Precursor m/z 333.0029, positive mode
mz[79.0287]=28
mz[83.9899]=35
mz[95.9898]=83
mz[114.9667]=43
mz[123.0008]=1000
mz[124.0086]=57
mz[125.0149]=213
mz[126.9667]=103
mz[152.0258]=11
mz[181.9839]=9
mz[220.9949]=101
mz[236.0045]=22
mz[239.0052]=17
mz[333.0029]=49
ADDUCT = [M+H]+
FORMULA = C14H9ClN4S2
FRAGMENTS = 220.9949 C8H5N4S2+, 125.0149 C7H6Cl+
RDBE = 12
SMILES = Clc1ccc(Cc2nnc3sc(-c4cccs4)nn23)cc1
INSTRUMENT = Orbitrap ID-X
COLLISION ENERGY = NCE 45%
